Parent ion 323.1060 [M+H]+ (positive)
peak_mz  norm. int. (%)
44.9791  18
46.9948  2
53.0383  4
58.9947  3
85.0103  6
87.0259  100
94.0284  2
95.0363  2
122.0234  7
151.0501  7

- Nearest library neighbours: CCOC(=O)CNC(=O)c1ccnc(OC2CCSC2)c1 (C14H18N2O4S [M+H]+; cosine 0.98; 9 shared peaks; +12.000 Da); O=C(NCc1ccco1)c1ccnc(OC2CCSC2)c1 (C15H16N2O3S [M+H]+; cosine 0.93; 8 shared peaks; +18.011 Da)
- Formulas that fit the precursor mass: C15H18N2O4S (0.0 ppm), C10H16ClF5N4 (+1.1 ppm), C8H13ClF2N10 (+1.9 ppm), C23H14O2 (-2.0 ppm); 36 CHNOPSFCl formulas within 5 ppm
- What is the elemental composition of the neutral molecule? C15H18N2O4S
- Which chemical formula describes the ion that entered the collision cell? C15H19N2O4S+
- Proposed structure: c1c(C(=O)N2CC(C(=O)OC)C2)ccnc1OC1CCSC1
- Instrument: Orbitrap ID-X
- CE: NCE 60
